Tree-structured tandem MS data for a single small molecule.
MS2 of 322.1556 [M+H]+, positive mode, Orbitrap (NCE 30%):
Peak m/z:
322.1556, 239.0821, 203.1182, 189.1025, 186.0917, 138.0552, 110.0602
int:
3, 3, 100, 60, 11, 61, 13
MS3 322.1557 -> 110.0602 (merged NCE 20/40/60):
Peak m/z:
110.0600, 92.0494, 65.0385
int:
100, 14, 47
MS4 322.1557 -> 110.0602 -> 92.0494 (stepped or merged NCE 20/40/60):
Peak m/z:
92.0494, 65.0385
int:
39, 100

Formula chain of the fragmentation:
C19H20N3O2+ -(C13H12N2O)-> C6H8NO+ -(H2O)-> C6H6N+
Q: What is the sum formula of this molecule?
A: C19H19N3O2
Q: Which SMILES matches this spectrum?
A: Cc1ccc(C(=O)N2CCCCC2c2nc3ccccc3o2)nc1
